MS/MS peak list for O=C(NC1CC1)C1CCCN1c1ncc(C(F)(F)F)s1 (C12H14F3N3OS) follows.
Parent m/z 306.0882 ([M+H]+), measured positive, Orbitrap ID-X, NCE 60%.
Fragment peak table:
```text
221.0356 100 C8H8F3N2S+
196.9991 31
68.0494 15 C4H6N+
194.0246 12 C7H7F3NS+
204.0091 10 C8H5F3NS+
153.9932 9 C4H3F3NS+
53.0385 8 C4H5+
206.0121 6 C7H5F3N2S+
193.0042 4 C6H4F3N2S+
192.0089 4 C7H5F3NS+
184.0038 3
169.0041 2 C4H4F3N2S+
```
